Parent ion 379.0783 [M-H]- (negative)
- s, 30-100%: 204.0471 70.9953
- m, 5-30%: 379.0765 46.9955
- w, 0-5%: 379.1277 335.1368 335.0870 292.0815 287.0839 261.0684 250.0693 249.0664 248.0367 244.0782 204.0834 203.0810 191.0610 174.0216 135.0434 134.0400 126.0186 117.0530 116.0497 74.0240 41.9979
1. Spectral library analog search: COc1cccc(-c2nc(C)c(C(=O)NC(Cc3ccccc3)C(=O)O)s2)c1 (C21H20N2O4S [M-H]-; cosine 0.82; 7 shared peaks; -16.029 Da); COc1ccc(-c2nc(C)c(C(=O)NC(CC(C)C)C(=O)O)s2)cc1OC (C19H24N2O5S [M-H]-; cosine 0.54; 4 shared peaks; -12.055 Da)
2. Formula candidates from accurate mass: C10H14F6N6OS (+0.5 ppm), C17H20N2O4S2 (-2.3 ppm), C10H17F4N4O5P (-4.5 ppm), C15H21ClO9 (-4.8 ppm); 87 CHNOPSFCl formulas within 5 ppm
3. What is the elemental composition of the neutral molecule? C17H20N2O4S2
4. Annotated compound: (2S)-2-[[2-(3-methoxyphenyl)-4-methyl-1,3-thiazole-5-carbonyl]amino]-4-methylsulfanylbutanoic acid
5. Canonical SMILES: c1(C(=O)NC(CCSC)C(=O)O)sc(-c2cccc(OC)c2)nc1C
6. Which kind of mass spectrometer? Orbitrap ID-X
7. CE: merged NCE 20/30/60
